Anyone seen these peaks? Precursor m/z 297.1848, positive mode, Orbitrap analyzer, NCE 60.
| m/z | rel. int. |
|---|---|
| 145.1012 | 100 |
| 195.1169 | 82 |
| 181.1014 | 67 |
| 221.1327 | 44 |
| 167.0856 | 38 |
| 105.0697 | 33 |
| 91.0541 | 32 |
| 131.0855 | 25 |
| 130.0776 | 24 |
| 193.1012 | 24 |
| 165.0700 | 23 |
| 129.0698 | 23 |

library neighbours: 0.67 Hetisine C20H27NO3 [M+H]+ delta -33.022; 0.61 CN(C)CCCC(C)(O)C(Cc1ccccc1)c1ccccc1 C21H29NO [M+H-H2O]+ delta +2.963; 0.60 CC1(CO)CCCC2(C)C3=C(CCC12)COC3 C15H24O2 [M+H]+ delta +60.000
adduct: [M+H-2H2O]+
neutral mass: 332.1988
formula: C20H28O4
precursor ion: C20H25O2+
fragments: 221.1327 C17H17+; 195.1169 C15H15+; 181.1014 C14H13+; 167.0856 C13H11+; 145.1012 C11H13+
